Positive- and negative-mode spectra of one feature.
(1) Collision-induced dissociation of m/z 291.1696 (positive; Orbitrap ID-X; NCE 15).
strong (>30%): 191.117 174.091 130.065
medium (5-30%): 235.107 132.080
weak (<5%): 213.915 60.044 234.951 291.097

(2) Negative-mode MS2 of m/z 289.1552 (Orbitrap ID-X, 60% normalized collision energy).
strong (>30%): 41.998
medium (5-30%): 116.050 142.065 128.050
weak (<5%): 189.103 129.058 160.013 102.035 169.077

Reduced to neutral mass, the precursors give 290.1623 from 291.1696 as [M+H]+; 290.1625 from 289.1552 as [M-H]-.
Question: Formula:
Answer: C16H22N2O3
Question: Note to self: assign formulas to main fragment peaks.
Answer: from the [M-H]- precursor, 142.065 C10H8N-; 128.050 C9H6N-; 116.050 C8H6N-; 41.998 CNO-
Question: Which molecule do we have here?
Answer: Boc-d-tryptophanol
Question: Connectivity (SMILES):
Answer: CC(C)(C)OC(=O)NC(CO)Cc1c[nH]c2ccccc12
